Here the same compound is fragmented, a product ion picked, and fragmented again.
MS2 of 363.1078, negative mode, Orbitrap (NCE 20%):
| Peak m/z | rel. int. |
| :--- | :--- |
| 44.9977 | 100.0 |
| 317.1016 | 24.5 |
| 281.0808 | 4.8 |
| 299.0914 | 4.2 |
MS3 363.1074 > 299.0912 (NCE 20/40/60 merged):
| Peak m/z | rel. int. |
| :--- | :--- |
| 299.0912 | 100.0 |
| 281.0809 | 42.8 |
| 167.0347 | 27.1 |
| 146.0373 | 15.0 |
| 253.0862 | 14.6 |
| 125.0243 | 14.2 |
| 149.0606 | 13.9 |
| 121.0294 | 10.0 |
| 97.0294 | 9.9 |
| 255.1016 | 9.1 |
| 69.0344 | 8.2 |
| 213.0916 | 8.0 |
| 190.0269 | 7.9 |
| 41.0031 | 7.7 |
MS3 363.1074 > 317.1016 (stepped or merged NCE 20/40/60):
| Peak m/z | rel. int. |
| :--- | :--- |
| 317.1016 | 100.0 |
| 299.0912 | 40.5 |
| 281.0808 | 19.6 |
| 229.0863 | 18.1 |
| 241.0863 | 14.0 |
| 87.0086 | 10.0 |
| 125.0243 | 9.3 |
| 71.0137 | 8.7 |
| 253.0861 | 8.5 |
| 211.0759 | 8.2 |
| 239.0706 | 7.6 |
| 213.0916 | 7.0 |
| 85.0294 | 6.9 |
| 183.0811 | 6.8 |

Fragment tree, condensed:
C18H19O8- -(CH4O3)-> C17H15O5-
C18H19O8- -(CH2O2)-> C17H17O6-
What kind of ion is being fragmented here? [M+HCOO]-
Best-fit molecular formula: C17H18O6
What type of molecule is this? Pyranones and derivatives
Please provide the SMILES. o1c(CCc2ccccc2)cc(=O)c2c1C(O)C(O)C(O)C2O
Compound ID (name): Agarotetrol
